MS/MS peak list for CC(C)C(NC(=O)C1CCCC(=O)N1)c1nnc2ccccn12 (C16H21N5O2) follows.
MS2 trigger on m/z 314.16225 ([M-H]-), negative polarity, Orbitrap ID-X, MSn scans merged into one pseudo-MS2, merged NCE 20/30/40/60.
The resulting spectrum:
mz,intensity
41.01428,7
91.02990,10
96.04552,8
118.04111,35
195.11409,56
217.10967,17
271.10769,7
314.16262,100
